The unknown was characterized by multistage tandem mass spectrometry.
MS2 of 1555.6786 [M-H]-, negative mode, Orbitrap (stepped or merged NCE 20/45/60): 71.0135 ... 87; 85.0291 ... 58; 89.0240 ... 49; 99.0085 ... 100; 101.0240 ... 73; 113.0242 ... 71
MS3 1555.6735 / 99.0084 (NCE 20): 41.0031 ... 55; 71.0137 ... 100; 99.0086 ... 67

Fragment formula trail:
C71H111O37-, minus C67H108O34 gives C4H3O3-
formula	C71H112O37
class	Lipids and lipid-like molecules > Prenol lipids > Terpene glycosides
np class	Terpenoids; Triterpenoids
smiles	CC1OC(OC2C(C)OC(OC(=O)C34CCC(C)(C)CC3C3=CCC5C6(C)CCC(OC7OC(C(=O)O)C(O)C(O)C7OC7OC(CO)C(O)C(O)C7O)C(C)(C=O)C6CCC5(C)C3(C)CC4O)C(OC3OC(C)C(OC4OCC(O)C(OC5OC(CO)C(O)C(O)C5O)C4O)C(O)C3O)C2O)C(O)C(O)C1O
reported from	Gypsophila vaccaria
